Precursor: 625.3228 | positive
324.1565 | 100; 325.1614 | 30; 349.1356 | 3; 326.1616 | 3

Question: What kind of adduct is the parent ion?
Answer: [2M+Na]+
Question: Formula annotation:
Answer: C18H23NO3
Question: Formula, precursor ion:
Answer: C36H46N2NaO6+
Question: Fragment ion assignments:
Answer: 324.1565 C18H23NNaO3+
Question: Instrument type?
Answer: Bruker timsTOF Pro 2
Question: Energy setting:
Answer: 20 eV
Question: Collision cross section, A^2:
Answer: 257.6
